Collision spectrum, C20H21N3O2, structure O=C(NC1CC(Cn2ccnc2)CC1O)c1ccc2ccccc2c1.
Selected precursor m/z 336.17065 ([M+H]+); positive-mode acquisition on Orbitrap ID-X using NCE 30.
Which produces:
Product m/z: 69.04463 97.06470 129.06982 155.04903 172.07575 250.12273 268.13334 336.17069
I(rel): 19 4 4 100 19 4 33 18
label: [C3H5N2+] [C6H9O+] [C10H9+] [C11H7O+] [C11H10NO+] [C17H16NO+] [C17H18NO2+] [C20H22N3O2+]
